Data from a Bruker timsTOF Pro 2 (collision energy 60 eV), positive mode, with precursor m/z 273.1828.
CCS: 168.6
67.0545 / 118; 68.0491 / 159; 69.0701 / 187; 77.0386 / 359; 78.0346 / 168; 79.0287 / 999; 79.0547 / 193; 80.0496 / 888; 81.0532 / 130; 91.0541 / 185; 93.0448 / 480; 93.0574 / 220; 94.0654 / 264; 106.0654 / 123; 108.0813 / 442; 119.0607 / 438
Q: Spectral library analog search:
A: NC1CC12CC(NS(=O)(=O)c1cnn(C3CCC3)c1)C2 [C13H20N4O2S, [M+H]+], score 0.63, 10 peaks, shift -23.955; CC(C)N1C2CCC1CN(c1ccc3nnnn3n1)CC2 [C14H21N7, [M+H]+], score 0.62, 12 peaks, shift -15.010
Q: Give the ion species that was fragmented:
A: [M+H]+
Q: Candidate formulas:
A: C14H20N6 (+2.1 ppm), C13H24F4O (-3.0 ppm), C8H22F2N6O2 (-6.3 ppm); 8 CHNOPSFCl formulas within 10 ppm
Q: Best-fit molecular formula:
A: C14H20N6
Q: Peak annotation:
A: 108.0813 C7H10N+; 94.0654 C6H8N+; 93.0574 C6H7N+; 80.0496 C5H6N+; 77.0386 C6H5+
Q: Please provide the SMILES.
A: c1cc2nnnn2nc1N(CC1CCCCC1)C1CC1
